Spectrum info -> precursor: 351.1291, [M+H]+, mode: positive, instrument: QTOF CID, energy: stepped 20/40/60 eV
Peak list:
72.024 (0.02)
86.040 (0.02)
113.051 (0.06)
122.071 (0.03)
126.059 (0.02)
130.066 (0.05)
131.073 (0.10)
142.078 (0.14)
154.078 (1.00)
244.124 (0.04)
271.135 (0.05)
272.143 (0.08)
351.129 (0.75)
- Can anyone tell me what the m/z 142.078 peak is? C6H9FN3+
- Assign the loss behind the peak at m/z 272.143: CH3O2S
- State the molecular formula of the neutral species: C16H19FN4O2S
- Which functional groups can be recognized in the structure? aniline nitrogen; sulfonamide; benzene ring; pyrimidine; aryl fluoride
- Tentative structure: Cc1nc(C)nc(N2CCN(S(C)(=O)=O)c3ccccc3C2)c1F
